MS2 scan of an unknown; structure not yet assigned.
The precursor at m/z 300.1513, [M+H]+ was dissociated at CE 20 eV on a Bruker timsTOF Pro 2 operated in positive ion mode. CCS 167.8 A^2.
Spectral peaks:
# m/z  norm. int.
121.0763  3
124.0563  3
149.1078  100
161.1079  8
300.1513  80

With [M+H]+ as the ion type, we get M = 300.1513 - 1.0073 = 299.1440.
Taking C17H18FN3O from the 25 candidates at 10 ppm (+2.1 ppm error, RDBE 10).
My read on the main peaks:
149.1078 C9H13N2+, loss of C8H6FNO
124.0563 C7H7FN+, loss of C10H12N2O
121.0763 C7H9N2+, loss of C10H10FNO
The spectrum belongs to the C17H18FN3O compound N1(c2ccccc2F)CCC(N(C)Cc2ccccn2)C1=O.
